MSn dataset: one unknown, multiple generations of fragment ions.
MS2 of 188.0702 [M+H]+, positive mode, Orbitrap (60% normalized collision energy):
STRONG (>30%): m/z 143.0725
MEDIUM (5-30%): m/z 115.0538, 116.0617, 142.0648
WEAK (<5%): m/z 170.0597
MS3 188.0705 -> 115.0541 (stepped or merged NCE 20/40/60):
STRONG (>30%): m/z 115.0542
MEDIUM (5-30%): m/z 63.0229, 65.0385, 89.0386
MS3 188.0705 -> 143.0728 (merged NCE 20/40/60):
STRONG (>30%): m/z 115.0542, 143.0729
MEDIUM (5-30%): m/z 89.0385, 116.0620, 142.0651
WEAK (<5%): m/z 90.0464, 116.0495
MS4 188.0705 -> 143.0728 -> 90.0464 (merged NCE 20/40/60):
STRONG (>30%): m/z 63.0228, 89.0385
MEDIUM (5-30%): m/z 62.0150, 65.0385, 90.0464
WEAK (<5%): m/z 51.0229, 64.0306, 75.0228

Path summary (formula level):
C11H10NO2+ -(CHO2)-> C10H9N+ -(C3H3N)-> C7H6+
formula: C11H9NO2
name: 2-(isoquinolin-4-yl)acetic acid
smiles: O=C(O)Cc1cncc2ccccc12
